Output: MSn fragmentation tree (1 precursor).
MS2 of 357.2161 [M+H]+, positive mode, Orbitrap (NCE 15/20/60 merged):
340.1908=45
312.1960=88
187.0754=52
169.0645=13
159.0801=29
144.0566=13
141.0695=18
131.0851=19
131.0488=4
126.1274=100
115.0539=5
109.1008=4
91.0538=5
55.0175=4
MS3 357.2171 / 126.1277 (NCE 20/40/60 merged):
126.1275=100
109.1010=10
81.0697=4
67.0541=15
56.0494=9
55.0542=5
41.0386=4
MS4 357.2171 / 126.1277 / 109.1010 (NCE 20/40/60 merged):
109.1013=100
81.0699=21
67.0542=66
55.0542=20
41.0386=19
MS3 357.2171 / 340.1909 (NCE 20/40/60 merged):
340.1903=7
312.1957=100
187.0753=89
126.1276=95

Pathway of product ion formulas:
C21H29N2O3+, minus C13H13NO3 gives C8H16N+, minus H3N gives C8H13+
C21H29N2O3+, minus H3N gives C21H26NO3+
formula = C21H28N2O3
smiles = CC1(C)CCC(NC(=O)C2CC23CCOc2ccccc23)(C(N)=O)CC1
